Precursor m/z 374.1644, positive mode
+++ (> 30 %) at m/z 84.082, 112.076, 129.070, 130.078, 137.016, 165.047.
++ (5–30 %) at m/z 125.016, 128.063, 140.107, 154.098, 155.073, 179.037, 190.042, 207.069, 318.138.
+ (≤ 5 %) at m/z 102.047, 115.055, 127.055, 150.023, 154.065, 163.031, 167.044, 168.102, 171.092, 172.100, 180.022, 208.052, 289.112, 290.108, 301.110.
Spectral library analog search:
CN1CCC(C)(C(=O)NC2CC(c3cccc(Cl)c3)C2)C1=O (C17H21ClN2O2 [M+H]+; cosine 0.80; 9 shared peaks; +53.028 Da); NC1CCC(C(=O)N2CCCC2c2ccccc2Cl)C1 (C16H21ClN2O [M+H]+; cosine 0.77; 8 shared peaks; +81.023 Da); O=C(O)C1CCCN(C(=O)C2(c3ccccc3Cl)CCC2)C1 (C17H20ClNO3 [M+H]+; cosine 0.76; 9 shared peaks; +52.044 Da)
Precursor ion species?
[M+H]+
Candidate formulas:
C20H24ClN3O2 (+3.8 ppm), C18H28FNO2S2 (+6.9 ppm), C14H24F4N3O2P (+7.8 ppm), C21H19N5O2 (+8.7 ppm); 73 CHNOPSFCl formulas within 10 ppm
Predicted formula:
C20H24ClN3O2
Motif-indicating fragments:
125.016 = chlorobenzyl, 84.082 = tetrahydropyridinium (piperidine type)
Assigned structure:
C1CC(c2cccc(Cl)c2)(c2noc(C3CCCN(C(=O)CC)C3)n2)C1
Which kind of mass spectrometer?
Bruker timsTOF Pro 2
Which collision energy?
40 eV
CCS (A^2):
183.1
